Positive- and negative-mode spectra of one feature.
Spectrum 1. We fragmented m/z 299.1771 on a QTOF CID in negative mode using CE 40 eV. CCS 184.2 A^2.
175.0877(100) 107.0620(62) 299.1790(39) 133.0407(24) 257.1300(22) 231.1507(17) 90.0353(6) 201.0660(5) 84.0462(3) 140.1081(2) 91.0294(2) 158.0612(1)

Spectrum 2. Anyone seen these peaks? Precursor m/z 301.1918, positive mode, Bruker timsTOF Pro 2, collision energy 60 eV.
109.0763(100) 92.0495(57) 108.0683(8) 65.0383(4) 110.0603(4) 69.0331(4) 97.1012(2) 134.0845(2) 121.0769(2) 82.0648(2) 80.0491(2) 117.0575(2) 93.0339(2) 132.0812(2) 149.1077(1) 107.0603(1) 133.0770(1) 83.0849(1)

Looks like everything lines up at 300.1844 from 299.1771 as [M-H]-, 300.1845 from 301.1918 as [M+H]+ neutral.
formula: C18H24N2O2
fragments: from the [M+H]+ precursor, 110.0603 C6H8NO+; 109.0763 C6H9N2+; 108.0683 C6H8N2+; 92.0495 C6H6N+; 65.0383 C5H5+
smiles: O=C(CC1CCCCC1)Nc1cccc(NC(=O)C2CC2)c1
name: N-[3-(2-cyclohexylacetamido)phenyl]cyclopropanecarboxamide
